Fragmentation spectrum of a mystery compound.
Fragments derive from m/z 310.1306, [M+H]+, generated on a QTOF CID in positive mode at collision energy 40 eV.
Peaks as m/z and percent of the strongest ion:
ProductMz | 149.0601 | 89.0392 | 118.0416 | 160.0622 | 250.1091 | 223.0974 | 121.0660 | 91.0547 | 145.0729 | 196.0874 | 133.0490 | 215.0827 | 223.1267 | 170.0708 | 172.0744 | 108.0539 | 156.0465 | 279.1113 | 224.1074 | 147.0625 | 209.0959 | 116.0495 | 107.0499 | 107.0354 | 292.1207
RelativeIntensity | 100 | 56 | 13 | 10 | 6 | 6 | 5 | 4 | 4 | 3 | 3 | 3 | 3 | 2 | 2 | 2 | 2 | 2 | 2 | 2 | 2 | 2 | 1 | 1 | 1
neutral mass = 309.1226
formula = C16H15N5O2
rdbe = 12
groups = amide; methoxy; benzene ring; pyrazole; pyrimidine
name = 4-(methoxymethyl)-N-[1-(pyrimidin-2-yl)-1H-pyrazol-4-yl]benzamide
smiles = COCc1ccc(C(=O)Nc2cnn(-c3ncccn3)c2)cc1
